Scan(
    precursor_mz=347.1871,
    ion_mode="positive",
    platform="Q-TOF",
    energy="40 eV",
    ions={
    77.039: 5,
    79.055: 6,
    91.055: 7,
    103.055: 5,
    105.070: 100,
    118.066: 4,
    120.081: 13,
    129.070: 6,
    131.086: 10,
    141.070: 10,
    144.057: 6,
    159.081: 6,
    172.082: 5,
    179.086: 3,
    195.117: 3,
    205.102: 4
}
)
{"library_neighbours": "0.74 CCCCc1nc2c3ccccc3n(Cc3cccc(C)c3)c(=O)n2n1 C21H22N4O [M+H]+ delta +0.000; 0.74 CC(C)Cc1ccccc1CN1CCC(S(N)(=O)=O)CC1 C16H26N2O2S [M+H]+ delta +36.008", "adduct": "[M+H]+", "candidate_formulas": "C21H22N4O (+1.3 ppm), C19H27N2O2P (-3.4 ppm), C15H27ClN4O3 (+7.7 ppm); 44 CHNOPSFCl formulas within 10 ppm", "formula": "C21H22N4O", "fragments": "141.070 C11H9+; 131.086 C10H11+; 120.081 C8H10N+; 105.070 C8H9+; 91.055 C7H7+", "smiles": "Cc1ccccc1C1CC1C(=O)NCc1cccc(Cn2cncn2)c1"}
